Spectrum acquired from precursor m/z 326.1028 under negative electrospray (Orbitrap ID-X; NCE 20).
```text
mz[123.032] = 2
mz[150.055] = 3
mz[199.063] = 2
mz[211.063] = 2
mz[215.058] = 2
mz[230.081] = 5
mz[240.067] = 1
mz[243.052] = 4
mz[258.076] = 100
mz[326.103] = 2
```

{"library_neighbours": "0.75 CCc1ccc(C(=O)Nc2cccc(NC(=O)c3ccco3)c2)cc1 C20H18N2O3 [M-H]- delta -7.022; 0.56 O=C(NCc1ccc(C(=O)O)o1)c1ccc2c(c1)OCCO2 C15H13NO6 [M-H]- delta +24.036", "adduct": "[M-H]-", "neutral_mass": "327.1107", "formula": "C18H17NO5", "fragments": "258.076 C14H12NO4-; 243.052 C13H9NO4-; 230.081 C13H12NO3-", "smiles": "COc1ccc(C(=O)NCC(O)(c2ccoc2)c2ccco2)cc1"}
